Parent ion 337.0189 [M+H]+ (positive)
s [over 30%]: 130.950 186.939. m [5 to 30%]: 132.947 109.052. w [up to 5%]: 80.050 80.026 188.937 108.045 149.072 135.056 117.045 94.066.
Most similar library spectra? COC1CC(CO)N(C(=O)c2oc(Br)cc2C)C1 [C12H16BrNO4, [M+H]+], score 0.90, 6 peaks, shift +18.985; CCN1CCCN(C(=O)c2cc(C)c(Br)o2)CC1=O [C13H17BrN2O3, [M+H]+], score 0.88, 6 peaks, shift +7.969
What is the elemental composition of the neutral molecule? C14H13BrN2O3
Which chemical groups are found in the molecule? amide, pyridine, furan, aryl bromide
2D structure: Cc1ccc2c(n1)OCCN2C(=O)c1cc(C)c(Br)o1
Instrument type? Bruker timsTOF Pro 2
Collision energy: 60 eV
CCS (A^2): 168.3
